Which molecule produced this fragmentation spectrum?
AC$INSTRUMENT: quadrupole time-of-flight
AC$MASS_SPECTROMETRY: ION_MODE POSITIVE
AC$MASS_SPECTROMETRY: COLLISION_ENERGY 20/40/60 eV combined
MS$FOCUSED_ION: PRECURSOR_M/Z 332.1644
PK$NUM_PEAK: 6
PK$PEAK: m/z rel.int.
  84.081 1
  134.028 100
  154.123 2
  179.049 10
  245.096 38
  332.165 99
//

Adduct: [M+H]+. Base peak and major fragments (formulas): 245.096 C10H17N2O3S+; 179.049 C5H11N2O3S+; 134.028 C4H8NO2S+. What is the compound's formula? C14H25N3O4S. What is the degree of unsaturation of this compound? 4. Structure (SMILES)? C1CCN(CC(=O)NC2CCCC2N2CCC(O)C2)S1(=O)=O.
